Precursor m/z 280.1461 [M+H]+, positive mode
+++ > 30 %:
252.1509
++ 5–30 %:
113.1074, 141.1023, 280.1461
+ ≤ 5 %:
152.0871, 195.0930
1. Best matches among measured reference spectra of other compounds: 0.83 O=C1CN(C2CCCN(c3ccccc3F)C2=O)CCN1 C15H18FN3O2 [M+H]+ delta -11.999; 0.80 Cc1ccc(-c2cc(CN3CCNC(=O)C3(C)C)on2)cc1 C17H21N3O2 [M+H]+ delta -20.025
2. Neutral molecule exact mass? 279.1383
3. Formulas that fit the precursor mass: C7H18FN9S (-0.6 ppm), C14H18FN3O2 (+1.9 ppm), C11H19F2N3O3 (-2.2 ppm); 8 CHNOPSFCl formulas within 5 ppm
4. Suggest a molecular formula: C14H18FN3O2
5. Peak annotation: 252.1509 C13H19FN3O+; 195.0930 C10H12FN2O+; 141.1023 C7H13N2O+; 113.1074 C6H13N2+
6. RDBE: 7
7. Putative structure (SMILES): CCC1C(=O)NCCN1CC(=O)Nc1cccc(F)c1
8. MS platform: Orbitrap ID-X
9. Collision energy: 15% (normalized)
